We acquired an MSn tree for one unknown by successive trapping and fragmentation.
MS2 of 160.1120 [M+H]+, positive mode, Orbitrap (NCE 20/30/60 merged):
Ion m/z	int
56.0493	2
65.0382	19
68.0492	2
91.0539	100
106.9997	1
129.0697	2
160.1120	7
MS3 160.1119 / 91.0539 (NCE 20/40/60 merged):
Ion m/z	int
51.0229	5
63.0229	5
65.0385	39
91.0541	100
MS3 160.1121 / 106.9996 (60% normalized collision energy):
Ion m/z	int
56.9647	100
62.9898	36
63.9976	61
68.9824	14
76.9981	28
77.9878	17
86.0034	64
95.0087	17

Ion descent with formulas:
C11H14N+, minus C4H7N gives C7H7+
Formula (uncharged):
C11H13N
Chemical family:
Phenylmethylamines
Elucidated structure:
C#CCN(C)Cc1ccccc1
Library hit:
pargyline
